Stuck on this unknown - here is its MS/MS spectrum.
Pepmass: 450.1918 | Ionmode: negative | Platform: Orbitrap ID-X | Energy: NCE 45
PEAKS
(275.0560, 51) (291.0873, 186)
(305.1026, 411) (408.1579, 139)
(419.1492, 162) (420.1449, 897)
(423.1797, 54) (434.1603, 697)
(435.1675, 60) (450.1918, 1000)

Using [M-H]-, the arithmetic 450.1918 + 1.0073 gives 451.1991 Da for M.
Formula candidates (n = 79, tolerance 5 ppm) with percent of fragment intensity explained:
C17H31F2N7OS2 -2.0 ppm, 93%
C22H26ClN9 -2.0 ppm, 95%
C27H25N5O2 -3.9 ppm, 100%
In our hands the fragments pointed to C27H25N5O2: -3.9 ppm, RDBE 18.
Assign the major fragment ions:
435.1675 C26H21N5O2-, loss of a methyl radical (CH3)
434.1603 C26H20N5O2-, loss of CH4
423.1797 C26H23N4O2-, loss of hydrogen cyanide (CHN)
420.1449 C25H18N5O2-, loss of C2H6
419.1492 C26H19N4O2-, loss of CH5N
408.1579 C25H20N4O2-, loss of C2H4N
305.1026 C17H13N4O2-, loss of C10H11N
291.0873 C16H11N4O2-, loss of C11H13N
Assign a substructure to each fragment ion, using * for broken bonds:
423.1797 *C(C)(C)c1cccc(C(=O)Nc2ccc(C)c(Nc3ncnc4cc(OC)ccc34)c2)c1
305.1026 *C(=O)Nc1ccc(C)c(Nc2ncnc3cc(OC)ccc23)c1
Pretty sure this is COc1ccc2c(Nc3cc(NC(=O)c4cccc(C(C)(C)C#N)c4)ccc3C)ncnc2c1 - formula checks out as C27H25N5O2.
